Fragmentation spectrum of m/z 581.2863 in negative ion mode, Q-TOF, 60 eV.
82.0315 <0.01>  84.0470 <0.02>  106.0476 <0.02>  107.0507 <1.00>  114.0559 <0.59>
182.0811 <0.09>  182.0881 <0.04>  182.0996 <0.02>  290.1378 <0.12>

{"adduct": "[2M-H]-", "formula": "C16H21NO4", "precursor_ion": "C32H41N2O8-", "fragments": "290.1378 C16H20NO4-, 114.0559 C5H8NO2-, 107.0507 C7H7O-", "smiles": "Cc1ccccc1OCCCC(=O)N1CCC(C(=O)O)C1"}
